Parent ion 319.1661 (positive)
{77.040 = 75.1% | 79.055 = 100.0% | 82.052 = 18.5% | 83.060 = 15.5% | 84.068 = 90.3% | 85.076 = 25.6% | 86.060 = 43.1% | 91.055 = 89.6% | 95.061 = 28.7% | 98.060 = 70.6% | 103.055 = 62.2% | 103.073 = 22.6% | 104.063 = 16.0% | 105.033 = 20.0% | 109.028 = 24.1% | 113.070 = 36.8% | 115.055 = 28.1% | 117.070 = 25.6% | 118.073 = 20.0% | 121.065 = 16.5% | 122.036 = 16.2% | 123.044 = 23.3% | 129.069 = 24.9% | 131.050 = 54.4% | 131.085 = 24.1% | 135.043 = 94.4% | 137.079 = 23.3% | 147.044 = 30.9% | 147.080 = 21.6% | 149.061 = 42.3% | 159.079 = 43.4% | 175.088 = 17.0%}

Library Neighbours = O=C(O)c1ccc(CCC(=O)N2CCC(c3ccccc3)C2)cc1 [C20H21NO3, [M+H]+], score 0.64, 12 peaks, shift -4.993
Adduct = [M+H]+
Formula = C17H22N2O4
Fragments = 135.043 C8H7O2+; 91.055 C7H7+; 84.068 C4H8N2+; 79.055 C6H7+; 77.040 C6H5+
Smiles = CC1(C)Cc2cccc(OCC(=O)N3CCNC(=O)CC3)c2O1
Instrument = Bruker timsTOF Pro 2
Collision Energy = 60 eV
Ccs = 169.8
